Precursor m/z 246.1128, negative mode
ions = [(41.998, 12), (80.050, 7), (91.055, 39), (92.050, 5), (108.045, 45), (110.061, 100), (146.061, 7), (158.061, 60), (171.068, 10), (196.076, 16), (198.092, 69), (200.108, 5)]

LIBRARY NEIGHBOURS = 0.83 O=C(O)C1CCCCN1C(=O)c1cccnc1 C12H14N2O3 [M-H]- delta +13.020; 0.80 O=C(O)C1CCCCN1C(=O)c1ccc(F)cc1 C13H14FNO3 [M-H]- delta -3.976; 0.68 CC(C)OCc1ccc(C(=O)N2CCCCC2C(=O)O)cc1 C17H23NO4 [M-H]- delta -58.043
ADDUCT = [M-H]-
NEUTRAL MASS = 247.1208
FORMULA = C14H17NO3
FRAGMENTS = 198.092 C13H12NO-, 158.061 C10H8NO-, 110.061 C6H8NO-, 108.045 C6H6NO-, 91.055 C7H7-
DIAGNOSTIC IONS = 41.998 = cyanate
GROUPS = carboxylic acid, amide, benzene ring, piperidine
SMILES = Cc1cccc(C(=O)N2CCCCC2C(=O)O)c1
NAME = 1-(3-METHYLBENZOYL)PIPERIDINE-2-CARBOXYLIC ACID
INSTRUMENT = Orbitrap ID-X
COLLISION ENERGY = 60% (normalized)
